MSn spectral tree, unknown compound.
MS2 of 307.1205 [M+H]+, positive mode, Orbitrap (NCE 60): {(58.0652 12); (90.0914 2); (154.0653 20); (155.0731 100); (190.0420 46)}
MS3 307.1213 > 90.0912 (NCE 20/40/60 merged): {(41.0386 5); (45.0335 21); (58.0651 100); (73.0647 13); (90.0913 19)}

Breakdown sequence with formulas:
C16H20ClN2O2+ -(C12H8ClNO)-> C4H12NO+
Q: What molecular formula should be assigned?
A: C16H19ClN2O2
Q: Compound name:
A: 2-[1-(3-chlorophenyl)-1H-pyrrol-2-yl]-N-(3-methoxypropyl)acetamide
Q: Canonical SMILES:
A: COCCCNC(=O)Cc1cccn1-c1cccc(Cl)c1
